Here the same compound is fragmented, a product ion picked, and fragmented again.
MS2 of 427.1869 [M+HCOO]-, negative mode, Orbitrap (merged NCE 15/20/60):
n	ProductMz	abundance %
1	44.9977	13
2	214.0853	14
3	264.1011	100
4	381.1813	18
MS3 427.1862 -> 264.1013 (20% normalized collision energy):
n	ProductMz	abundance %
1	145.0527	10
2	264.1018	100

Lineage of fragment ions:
C23H27N2O6- -(C6H13NO4)-> C17H14NO2-
Candidate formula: C22H26N2O4. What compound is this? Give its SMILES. COC(=O)CCCNC(=O)C(Cc1ccccc1)NC(=O)c1ccc(C)cc1.
